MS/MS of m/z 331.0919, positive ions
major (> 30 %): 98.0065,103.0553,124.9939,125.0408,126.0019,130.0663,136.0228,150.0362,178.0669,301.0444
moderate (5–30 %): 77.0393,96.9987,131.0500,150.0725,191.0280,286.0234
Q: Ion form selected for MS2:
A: [M+H]+
Q: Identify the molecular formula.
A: C17H15FN2O2S
Q: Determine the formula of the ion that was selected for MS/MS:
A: C17H16FN2O2S+
Q: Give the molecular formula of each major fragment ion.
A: 301.0444 C15H10FN2O2S+; 286.0234 C14H7FN2O2S+; 125.0408 C7H6FO+
Q: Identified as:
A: 2-[1-(4-ethoxy-3-fluorophenyl)prop-1-en-2-yl]-3H,4H-thieno[2,3-d]pyrimidin-4-one
Q: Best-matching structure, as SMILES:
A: CCOc1ccc(C=C(C)c2nc3sccc3c(=O)[nH]2)cc1F
Q: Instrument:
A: Bruker timsTOF Pro 2
Q: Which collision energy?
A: 60 eV
Q: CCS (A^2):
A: 183.2
